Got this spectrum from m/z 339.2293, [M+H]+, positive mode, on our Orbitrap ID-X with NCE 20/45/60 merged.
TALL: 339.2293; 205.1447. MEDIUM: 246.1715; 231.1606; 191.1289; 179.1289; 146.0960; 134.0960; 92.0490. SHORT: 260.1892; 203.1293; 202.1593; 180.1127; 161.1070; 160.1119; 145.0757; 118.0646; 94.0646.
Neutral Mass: 338.2219
Candidate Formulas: C19H26N6 (+0.4 ppm), C15H31FN2O5 (+1.0 ppm), C16H27FN6O (-3.0 ppm), C18H30F4O (-3.7 ppm), C18H30N2O4 (+4.3 ppm); 12 CHNOPSFCl formulas within 5 ppm
Formula: C19H26N6
Smiles: Cc1cc(N2CCCC2)nc(N2CCN(Cc3cccnc3)CC2)n1
Name: 4-methyl-2-{4-[(pyridin-3-yl)methyl]piperazin-1-yl}-6-(pyrrolidin-1-yl)pyrimidine
